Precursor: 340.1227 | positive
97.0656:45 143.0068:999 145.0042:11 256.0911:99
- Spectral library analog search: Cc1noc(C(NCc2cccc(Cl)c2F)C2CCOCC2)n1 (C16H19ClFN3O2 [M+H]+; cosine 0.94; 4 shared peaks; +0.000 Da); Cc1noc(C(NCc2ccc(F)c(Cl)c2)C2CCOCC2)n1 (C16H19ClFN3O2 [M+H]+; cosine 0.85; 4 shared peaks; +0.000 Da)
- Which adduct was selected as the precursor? [M+H]+
- Molecular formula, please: C16H19ClFN3O2
- Annotate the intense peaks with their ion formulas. 256.0911 C13H16ClFNO+, 143.0068 C7H5ClF+, 97.0656 C6H9O+
- Suggested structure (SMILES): Cc1noc(C(NCc2ccc(Cl)c(F)c2)C2CCOCC2)n1
- What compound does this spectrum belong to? [(4-chloro-3-fluorophenyl)methyl][(3-methyl-1,2,4-oxadiazol-5-yl)(oxan-4-yl)methyl]amine
- Instrument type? Bruker timsTOF Pro 2
- Which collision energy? 40 eV
- Collision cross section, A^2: 176.7
